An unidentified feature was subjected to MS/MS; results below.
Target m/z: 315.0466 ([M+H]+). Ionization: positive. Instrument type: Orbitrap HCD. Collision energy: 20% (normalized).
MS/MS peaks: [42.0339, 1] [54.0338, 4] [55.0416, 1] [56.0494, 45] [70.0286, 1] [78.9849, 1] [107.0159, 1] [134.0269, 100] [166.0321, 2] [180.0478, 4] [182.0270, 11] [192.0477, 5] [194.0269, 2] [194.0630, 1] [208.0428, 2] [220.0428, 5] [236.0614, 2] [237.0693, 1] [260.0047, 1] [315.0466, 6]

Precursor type [M+H]+; M(neutral) = 315.0466 - 1.0073 = 314.0393 Da.
41 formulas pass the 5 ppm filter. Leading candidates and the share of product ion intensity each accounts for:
C12H14N2O4S2 -0.6 ppm, 100%
C10H8F2N6O2S -1.4 ppm, 100%
C9H12F2N2O6S +2.9 ppm, 91%
C11H12FN4O2PS -3.0 ppm, 100%
Fragment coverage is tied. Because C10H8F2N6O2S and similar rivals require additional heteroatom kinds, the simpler C12H14N2O4S2 is chosen (-0.6 ppm; RDBE 7).
Top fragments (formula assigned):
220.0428 C11H10NO2S+, loss of CH5NO2S
192.0477 C10H10NOS+, loss of C2H5NO3S
182.0270 C8H8NO2S+, loss of C4H7NO2S
134.0269 C4H8NO2S+, loss of C8H7NO2S
56.0494 C3H6N+, loss of C9H9NO4S2
Portions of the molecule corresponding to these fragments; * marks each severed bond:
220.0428 *CC(C*)Oc1nc2c(OC)cccc2s1
182.0270 *Oc1nc2c(OC)cccc2s1
134.0269 *C1CN(S(C)(=O)=O)C1
56.0494 *C1CN(*)C1
The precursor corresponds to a C12H14N2O4S2 species with structure c1ccc(OC)c2nc(OC3CN(S(C)(=O)=O)C3)sc12.
